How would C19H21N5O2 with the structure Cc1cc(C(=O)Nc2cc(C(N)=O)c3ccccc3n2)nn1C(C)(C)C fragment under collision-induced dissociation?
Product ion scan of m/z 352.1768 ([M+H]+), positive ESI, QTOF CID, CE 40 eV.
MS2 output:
**above 30% of base peak** 109.0403 [C5H5N2O+] 188.0828 [C10H10N3O+]
**5-30%** 128.0503 [C9H6N+] 171.0561 [C10H7N2O+] 189.0773 278.1045 [C15H12N5O+] 296.1151 [C15H14N5O2+]
CCS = 191.3
